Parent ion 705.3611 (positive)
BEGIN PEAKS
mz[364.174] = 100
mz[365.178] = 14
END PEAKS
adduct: [2M+Na]+
formula: C18H23N5O2
instrument: Bruker timsTOF Pro 2
collision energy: 40 eV
ccs: 259.6
